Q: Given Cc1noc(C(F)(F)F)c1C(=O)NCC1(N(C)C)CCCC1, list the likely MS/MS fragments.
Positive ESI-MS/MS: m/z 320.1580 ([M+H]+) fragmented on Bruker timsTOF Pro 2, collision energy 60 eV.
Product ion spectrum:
LARGE, > 30 %	79.056; 81.071 [C6H9+]; 128.015
MEDIUM, 5–30 %	77.040; 82.030; 178.012 [C6H3F3NO2+]
SMALL, ≤ 5 %	134.021 [C5H3F3N+]
